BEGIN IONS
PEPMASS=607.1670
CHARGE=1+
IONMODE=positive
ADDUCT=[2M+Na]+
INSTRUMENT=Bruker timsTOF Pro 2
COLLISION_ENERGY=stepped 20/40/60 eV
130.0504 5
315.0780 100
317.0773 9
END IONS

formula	C14H16N2O3S
groups	methoxy; sulfonamide; benzene ring; pyridine
smiles	Cc1cc(OC)ccc1S(=O)(=O)Nc1ncccc1C
name	4-methoxy-2-methyl-N-(3-methylpyridin-2-yl)benzene-1-sulfonamide
